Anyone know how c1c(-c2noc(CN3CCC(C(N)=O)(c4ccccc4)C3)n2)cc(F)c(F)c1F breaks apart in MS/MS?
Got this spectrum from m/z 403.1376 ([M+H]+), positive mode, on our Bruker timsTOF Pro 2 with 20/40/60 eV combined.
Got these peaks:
91.0544 | 6 = C7H7+
117.0695 | 6 = C9H9+
129.0703 | 8 = C10H9+
146.0970 | 59
158.0971 | 23
203.1187 | 100
358.1165 | 8 = C19H15F3N3O+
403.1382 | 22 = C20H18F3N4O2+
CCS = 195.1
